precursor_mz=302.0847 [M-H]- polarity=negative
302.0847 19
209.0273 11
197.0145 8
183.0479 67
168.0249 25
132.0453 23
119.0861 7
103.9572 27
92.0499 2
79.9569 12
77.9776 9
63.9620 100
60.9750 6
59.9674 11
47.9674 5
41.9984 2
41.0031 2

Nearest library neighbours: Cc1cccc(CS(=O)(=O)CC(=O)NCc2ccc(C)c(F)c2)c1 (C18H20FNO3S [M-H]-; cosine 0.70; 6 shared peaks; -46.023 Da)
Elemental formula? C16H17NO3S
Give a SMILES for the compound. Cc1ccc(CS(=O)(=O)CC(=O)Nc2ccccc2)cc1
Instrument: Orbitrap ID-X, MSn scans merged into one pseudo-MS2
Which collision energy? NCE 20/30/40/60 merged
